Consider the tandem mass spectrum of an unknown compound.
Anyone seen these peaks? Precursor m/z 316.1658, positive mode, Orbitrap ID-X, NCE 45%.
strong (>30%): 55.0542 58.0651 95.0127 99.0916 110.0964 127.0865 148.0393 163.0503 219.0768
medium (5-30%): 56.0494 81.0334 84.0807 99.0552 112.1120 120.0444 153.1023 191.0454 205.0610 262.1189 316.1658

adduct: [M+H]+
neutral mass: 315.1583
precursor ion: C17H22N3O3+
fragments: 219.0768 C11H11N2O3+; 163.0503 C8H7N2O2+; 148.0393 C8H6NO2+; 127.0865 C6H11N2O+; 110.0964 C7H12N+; 99.0916 C5H11N2+; 58.0651 C3H8N+; 55.0542 C4H7+
formula: C17H21N3O3
rdbe: 9
groups: amide; tertiary amine; furan
smiles: O=C(c1cc(-c2ccco2)on1)N1CCCN(C2CCC2)CC1
